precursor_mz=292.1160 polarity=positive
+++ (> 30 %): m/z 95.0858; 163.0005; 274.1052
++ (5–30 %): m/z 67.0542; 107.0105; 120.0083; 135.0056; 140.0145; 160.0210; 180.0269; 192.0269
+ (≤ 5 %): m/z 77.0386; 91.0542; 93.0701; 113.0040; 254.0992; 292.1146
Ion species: [M+H]+
Give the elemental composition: C13H16F3NO3
Assign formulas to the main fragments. 274.1052 C13H15F3NO2+, 163.0005 C6H2F3O2+, 95.0858 C7H11+
From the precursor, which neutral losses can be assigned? H2O (water) to 274.1052
Substructures: amide, alcohol, furan, trifluoromethyl
Canonical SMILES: O=C(NCC1CCCCC1O)c1ccoc1C(F)(F)F
Instrument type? Bruker timsTOF Pro 2
CE: 20/40/60 eV combined
CCS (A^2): 158.8
